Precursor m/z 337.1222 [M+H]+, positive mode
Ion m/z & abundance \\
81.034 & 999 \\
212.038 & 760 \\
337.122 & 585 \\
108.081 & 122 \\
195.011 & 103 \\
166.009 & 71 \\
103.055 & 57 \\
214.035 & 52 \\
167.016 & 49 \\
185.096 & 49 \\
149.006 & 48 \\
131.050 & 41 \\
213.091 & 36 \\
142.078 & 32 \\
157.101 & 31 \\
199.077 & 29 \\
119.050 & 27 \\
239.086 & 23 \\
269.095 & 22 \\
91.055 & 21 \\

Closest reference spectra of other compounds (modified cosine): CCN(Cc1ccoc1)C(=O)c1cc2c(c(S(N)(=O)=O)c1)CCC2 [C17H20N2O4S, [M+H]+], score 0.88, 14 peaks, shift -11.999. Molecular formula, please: C16H20N2O4S. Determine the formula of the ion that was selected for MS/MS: C16H21N2O4S+. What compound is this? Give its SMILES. CCN(Cc1ccoc1)C(=O)c1cc(C)c(C)c(S(N)(=O)=O)c1. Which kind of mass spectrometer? Bruker timsTOF Pro 2. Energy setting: stepped 20/40/60 eV. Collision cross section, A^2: 180.2.
